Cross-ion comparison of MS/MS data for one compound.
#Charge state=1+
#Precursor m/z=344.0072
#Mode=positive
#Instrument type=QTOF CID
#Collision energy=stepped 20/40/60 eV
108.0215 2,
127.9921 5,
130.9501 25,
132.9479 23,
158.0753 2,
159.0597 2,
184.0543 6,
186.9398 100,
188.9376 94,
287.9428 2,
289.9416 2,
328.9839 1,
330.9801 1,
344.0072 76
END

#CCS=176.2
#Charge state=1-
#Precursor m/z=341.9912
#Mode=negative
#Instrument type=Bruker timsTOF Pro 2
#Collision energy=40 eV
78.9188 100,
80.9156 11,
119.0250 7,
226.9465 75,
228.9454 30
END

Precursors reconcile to 342.9999 from 344.0072 as [M+H]+, 342.9985 from 341.9912 as [M-H]-.
{"formula": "C12H14BrN3O2S", "fragments": "from the [M-H]- precursor, 78.9188 Br-", "smiles": "Cc1cc(Br)oc1C(=O)Nc1nnc(C(C)(C)C)s1", "name": "5-bromo-N-(5-tert-butyl-1,3,4-thiadiazol-2-yl)-3-methylfuran-2-carboxamide"}
